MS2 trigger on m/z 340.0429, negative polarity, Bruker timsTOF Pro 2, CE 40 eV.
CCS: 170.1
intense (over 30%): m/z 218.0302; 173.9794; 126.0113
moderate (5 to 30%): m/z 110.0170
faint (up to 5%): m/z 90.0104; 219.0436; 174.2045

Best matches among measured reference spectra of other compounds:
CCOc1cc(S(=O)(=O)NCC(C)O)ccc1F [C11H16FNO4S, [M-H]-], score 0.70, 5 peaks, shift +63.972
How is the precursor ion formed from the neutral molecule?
[M+Cl]-
What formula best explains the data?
C12H16FNO5S
Name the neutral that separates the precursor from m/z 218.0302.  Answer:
C4H7ClO2
Total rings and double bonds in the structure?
5
Predicted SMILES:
CN(C)S(=O)(=O)c1ccc(OCCCC(=O)O)c(F)c1
State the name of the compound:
4-[4-(dimethylsulfamoyl)-2-fluorophenoxy]butanoic acid
